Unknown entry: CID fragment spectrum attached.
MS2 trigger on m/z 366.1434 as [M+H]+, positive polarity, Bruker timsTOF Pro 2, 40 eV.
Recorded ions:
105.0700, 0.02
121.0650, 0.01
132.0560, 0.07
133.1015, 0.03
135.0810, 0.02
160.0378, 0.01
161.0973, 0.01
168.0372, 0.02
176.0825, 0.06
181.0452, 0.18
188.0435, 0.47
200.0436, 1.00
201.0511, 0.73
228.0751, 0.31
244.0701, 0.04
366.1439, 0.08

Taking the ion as [M+H]+, the neutral mass is 366.1434 - 1.0073 = 365.1361 Da.
Of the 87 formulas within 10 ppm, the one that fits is C18H18F3N3O2 (+2.8 ppm, RDBE 10).
Observed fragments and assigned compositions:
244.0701 C10H9F3N3O+, loss of C8H10O
228.0751 C10H9F3N3+, loss of C8H10O2
200.0436 C8H5F3N3+, loss of C10H14O2
188.0435 C7H5F3N3+, loss of C11H14O2
132.0560 C7H6N3+, loss of C11H13F3O2
The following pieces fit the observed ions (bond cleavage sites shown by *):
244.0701 *CC(O)Cn1nc(C(F)(F)F)c2cnccc21
228.0751 *CC(*)Cn1nc(C(F)(F)F)c2cnccc21
200.0436 *Cn1nc(C(F)(F)F)c2cnccc21
188.0435 *n1nc(C(F)(F)F)c2cnccc21
Annotated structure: 1-(2,4-dimethylphenoxy)-3-[3-(trifluoromethyl)-1H-pyrazolo[4,3-c]pyridin-1-yl]propan-2-ol (C18H18F3N3O2), Cc1ccc(OCC(O)Cn2nc(C(F)(F)F)c3cnccc32)c(C)c1
